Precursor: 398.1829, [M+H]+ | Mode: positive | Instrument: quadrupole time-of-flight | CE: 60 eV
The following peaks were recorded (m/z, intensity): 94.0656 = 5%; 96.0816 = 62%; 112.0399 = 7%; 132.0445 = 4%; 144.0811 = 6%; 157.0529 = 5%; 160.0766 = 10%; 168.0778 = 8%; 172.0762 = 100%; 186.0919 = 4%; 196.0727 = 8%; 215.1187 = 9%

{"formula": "C20H23N5O4", "smiles": "c1ccc2nc(C3CCN(CC(=O)Nc4nc(OC)cc(OC)n4)CC3)oc2c1"}
